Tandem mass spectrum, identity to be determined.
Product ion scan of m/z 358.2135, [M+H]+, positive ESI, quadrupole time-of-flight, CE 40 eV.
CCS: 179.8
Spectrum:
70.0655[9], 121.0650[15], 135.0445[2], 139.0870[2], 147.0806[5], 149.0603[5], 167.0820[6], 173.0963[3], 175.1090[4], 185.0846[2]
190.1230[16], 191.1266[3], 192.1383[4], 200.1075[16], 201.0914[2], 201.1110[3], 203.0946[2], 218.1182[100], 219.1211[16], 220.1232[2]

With [M+H]+ as the ion type, we get M = 358.2135 - 1.0073 = 357.2062.
With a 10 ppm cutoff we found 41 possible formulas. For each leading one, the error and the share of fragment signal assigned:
C11H29FN7O3P +2.4 ppm, 80%
C20H27N3O3 +2.7 ppm, 90%
C10H25F2N9O3 +3.9 ppm, 81%
C15H28ClN7O +5.1 ppm, 78%
C14H28N7O2P +5.6 ppm, 80%
Formula C20H27N3O3 matches the most product ion signal (+2.7 ppm, 9 rings plus double bonds).
Top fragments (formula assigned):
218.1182 C13H16NO2+, loss of C7H12N2O
200.1075 C13H14NO+, loss of C7H14N2O2
192.1383 C12H18NO+, loss of C8H10N2O2
190.1230 C12H16NO+, loss of C8H12N2O2
167.0820 C8H11N2O2+, loss of C12H17NO
147.0806 C10H11O+, loss of C10H17N3O2
121.0650 C8H9O+, loss of C12H19N3O2
70.0655 C4H8N+, loss of C16H20N2O3; pyrrolinium (proline/pyrrolidine immonium)
Best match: COc1cccc(CC2CCCN2C(=O)NC2CCN(C3CC3)C2=O)c1 [C20H27N3O3]
Some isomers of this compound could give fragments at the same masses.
